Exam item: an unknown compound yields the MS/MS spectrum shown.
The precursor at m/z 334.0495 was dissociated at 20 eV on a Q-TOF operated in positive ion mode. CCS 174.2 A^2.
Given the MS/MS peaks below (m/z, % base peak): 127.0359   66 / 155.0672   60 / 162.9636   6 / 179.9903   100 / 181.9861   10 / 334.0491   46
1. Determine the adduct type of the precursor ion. [M+H]+
2. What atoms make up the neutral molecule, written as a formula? C12H13F2N3O2S2
3. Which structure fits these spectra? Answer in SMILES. CCC(Nc1ncc(S(N)(=O)=O)s1)c1cc(F)ccc1F
4. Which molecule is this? 2-{[1-(2,5-difluorophenyl)propyl]amino}-1,3-thiazole-5-sulfonamide
